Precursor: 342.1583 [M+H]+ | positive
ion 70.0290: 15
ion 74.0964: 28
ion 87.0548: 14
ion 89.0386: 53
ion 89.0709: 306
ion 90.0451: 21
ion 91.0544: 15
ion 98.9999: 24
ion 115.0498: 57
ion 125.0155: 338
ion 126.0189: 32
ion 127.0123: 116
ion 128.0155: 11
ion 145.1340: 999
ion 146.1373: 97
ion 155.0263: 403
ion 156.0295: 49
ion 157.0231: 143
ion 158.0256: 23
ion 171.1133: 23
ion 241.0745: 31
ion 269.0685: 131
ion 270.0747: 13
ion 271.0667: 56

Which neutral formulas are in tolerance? C16H24ClN3O3 (+1.2 ppm), C12H22F3N5OS (+3.8 ppm), C12H17F2N9O (-4.1 ppm), C9H18F3N9O2 (-7.4 ppm); 43 CHNOPSFCl formulas within 10 ppm
Which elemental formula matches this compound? C16H24ClN3O3
Annotated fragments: 269.0685 C12H14ClN2O3+; 155.0263 C8H8ClO+; 145.1340 C7H17N2O+; 125.0155 C7H6Cl+; 89.0709 C3H9N2O+
Characteristic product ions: 125.0155 = chlorobenzyl
Structure, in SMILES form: COc1cc(Cl)ccc1CNC(=O)NC(C)C(=O)NC(C)(C)C
MS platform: Bruker timsTOF Pro 2
Which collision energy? stepped 20/40/60 eV
Collision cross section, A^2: 184.4
